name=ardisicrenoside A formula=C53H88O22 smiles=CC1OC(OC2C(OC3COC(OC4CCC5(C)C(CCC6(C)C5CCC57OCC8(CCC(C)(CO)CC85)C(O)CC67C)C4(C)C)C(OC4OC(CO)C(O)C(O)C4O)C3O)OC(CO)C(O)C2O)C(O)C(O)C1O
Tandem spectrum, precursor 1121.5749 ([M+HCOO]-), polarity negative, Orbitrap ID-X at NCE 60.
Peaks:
[59.0137,22] C2H3O2-, [71.0134,100] C3H3O2-, [73.0291,33] C3H5O2-, [83.0134,24] C4H3O2-, [85.0290,71] C4H5O2-, [89.0238,21] C3H5O3-, [101.0240,82] C4H5O3-, [113.0240,52] C5H5O3-
